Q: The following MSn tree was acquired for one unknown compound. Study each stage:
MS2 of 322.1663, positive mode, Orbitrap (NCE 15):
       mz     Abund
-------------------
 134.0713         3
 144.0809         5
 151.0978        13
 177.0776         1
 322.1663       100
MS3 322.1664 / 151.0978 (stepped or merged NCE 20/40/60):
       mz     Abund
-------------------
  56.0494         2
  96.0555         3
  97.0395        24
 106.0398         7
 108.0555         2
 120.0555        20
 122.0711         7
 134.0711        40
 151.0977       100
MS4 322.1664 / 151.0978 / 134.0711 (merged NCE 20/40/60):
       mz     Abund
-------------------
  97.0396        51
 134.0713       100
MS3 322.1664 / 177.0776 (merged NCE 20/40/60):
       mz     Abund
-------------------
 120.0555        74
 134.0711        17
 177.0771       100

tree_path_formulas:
C18H20N5O+, minus C11H9NO gives C7H11N4+, minus H3N gives C7H8N3+
C18H20N5O+, minus C10H11N gives C8H9N4O+
1. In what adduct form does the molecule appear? [M+H]+
2. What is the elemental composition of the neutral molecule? C18H19N5O
3. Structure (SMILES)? Cn1cc(CC(=O)N2CC(Nc3ncccn3)C2)c2ccccc21
